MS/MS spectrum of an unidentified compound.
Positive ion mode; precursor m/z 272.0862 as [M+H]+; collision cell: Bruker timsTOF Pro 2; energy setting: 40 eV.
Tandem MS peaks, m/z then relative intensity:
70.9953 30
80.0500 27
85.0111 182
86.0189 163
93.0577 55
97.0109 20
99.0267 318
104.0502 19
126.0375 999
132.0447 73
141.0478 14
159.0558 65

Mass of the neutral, [M+H]+ basis: 272.0862 - 1.0073 = 271.0789 Da
Searched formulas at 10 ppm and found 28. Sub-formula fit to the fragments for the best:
C11H14FN3O2S -0.6 ppm, 100%
C12H18NO2PS -2.4 ppm, 100%
C14H13N3OS +3.7 ppm, 100%
C7H10FN9S +9.3 ppm, 100%
C14H13N3OS and C7H10FN9S tie on the fragments. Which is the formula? C14H13N3OS (+3.7 ppm, RDBE 10).
Which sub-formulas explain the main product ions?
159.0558 C9H7N2O+, loss of C5H7NS
126.0375 C6H8NS+, loss of C8H6N2O
Fragment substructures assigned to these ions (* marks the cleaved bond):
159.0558 *Cn1ncc2ccccc2c1=O
126.0375 *Cc1nc(CC)cs1
Structure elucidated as CCc1csc(Cn2ncc3ccccc3c2=O)n1; its formula is C14H13N3OS.
